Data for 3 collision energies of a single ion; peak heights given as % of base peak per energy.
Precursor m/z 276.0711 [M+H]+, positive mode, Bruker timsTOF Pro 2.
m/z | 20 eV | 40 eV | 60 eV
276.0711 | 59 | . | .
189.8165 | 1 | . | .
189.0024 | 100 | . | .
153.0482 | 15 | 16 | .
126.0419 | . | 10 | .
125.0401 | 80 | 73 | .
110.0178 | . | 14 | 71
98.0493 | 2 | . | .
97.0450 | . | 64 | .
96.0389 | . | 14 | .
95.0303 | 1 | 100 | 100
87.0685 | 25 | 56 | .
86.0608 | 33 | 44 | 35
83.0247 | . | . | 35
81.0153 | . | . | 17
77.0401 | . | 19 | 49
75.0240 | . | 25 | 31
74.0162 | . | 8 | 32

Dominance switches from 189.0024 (C7H6FO3S+) to 95.0303 (C6H4F+) across the collision energy range.
Question: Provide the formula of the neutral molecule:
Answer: C11H14FNO4S
Question: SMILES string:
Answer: COc1cc(S(=O)(=O)N2CCOCC2)ccc1F
